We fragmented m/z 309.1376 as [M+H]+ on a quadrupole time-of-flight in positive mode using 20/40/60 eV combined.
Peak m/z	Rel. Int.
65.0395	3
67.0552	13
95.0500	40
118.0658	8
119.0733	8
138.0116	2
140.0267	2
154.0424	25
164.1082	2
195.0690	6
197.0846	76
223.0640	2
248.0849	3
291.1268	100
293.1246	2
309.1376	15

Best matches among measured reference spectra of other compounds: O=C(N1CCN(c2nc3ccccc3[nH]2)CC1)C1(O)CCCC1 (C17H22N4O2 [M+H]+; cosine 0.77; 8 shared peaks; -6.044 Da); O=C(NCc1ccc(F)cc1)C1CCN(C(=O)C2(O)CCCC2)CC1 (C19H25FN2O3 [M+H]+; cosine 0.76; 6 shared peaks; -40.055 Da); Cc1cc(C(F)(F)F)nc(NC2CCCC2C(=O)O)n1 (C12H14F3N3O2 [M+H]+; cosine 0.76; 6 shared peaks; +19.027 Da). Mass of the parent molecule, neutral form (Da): 308.1292. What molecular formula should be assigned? C16H21ClN2O2. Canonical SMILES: CC1(O)CC(C(=O)N2CCN(c3ccccc3Cl)CC2)C1.
